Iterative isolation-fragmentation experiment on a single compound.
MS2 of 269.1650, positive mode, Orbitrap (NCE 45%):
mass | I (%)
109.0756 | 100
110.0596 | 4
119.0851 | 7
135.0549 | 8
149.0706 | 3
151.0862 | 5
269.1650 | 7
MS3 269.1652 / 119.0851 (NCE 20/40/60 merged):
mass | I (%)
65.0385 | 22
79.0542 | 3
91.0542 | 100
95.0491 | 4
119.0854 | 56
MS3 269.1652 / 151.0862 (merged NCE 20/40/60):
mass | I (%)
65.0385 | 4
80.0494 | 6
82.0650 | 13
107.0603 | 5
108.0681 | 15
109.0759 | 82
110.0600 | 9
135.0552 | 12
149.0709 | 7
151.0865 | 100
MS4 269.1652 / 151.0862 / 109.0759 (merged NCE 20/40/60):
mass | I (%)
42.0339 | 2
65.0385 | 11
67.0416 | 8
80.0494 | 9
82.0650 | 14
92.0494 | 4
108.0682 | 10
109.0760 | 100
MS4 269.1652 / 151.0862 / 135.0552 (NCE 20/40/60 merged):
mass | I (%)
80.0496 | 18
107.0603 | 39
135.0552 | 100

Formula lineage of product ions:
C17H21N2O+, minus C8H10N2O gives C9H11+
C17H21N2O+, minus C9H10 gives C8H11N2O+, minus C2H2O gives C6H9N2+
C17H21N2O+, minus C9H10 gives C8H11N2O+, minus CH4 gives C7H7N2O+
ADDUCT	[M+H]+
FORMULA	C17H20N2O
NAME	3-methyl-N-(4-methylpyridin-3-yl)-3-phenylbutanamide
SMILES	Cc1ccncc1NC(=O)CC(C)(C)c1ccccc1
